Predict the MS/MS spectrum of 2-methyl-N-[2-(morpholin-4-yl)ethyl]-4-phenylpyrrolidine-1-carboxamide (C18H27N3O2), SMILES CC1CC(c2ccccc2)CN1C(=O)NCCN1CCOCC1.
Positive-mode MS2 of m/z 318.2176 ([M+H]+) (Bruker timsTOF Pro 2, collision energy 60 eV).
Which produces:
[91.0549,100], [99.0560,17], [103.0547,15], [105.0703,28], [113.0715,35], [114.0918,40], [115.0547,24], [117.0705,55], [128.0499,79], [129.0701,13], [130.0782,23], [145.1017,28], [146.0605,14], [157.0976,14], [189.1028,18], [231.1499,15]
Collision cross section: 183.6
